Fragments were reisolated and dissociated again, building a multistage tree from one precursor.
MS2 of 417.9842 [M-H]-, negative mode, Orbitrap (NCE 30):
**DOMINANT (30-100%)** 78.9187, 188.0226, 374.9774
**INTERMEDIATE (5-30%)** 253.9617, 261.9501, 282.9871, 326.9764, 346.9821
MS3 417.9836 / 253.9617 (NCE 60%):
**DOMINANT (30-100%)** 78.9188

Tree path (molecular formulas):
C17H10BrFN3O4-, minus C7H4N2O3 gives C10H6BrFNO-
1. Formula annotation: C17H11BrFN3O4
2. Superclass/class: Benzene and substituted derivatives / Halobenzenes
3. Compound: Ranirestat
4. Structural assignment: n12cccc1C(=O)N(Cc1ccc(Br)cc1F)C(=O)C21CC(=O)NC1=O
